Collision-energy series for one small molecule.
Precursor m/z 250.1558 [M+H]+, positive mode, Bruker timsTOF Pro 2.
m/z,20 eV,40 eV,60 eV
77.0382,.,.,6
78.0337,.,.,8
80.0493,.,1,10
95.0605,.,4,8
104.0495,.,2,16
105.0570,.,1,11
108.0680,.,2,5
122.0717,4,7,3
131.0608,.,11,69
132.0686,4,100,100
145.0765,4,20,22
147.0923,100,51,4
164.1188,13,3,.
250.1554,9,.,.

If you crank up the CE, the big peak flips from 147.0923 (C9H11N2+) to 132.0686 (C8H8N2+).
What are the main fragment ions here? 164.1188 C9H14N3+, 147.0923 C9H11N2+, 145.0765 C9H9N2+, 132.0686 C8H8N2+, 131.0608 C8H7N2+, 105.0570 C7H7N+, 104.0495 C7H6N+
Deduce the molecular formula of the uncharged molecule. C13H19N3O2
What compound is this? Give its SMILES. COCCC(=O)NC(c1nccc(C)n1)C1CC1
Compound: N-[cyclopropyl(4-methylpyrimidin-2-yl)methyl]-3-methoxypropanamide
